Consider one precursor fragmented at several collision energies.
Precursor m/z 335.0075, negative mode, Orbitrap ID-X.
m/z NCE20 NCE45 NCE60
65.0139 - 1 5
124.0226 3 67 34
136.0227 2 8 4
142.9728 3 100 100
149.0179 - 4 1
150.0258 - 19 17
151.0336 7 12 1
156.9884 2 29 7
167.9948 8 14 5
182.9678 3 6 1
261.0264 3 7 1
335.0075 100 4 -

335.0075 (C15H12ClN2OS2-) dominates at low energy and 142.9728 (C6H4ClS-) at high energy.
Which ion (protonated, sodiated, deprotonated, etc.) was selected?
[M-H]-
Product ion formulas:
167.9948 C7H6NS2-, 156.9884 C7H6ClS-, 151.0336 C7H7N2S-, 150.0258 C7H6N2S-, 142.9728 C6H4ClS-, 124.0226 C6H6NS-
What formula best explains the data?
C15H13ClN2OS2
Structure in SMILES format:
Cc1sc(NC(=O)CSc2ccc(Cl)cc2)c(C#N)c1C
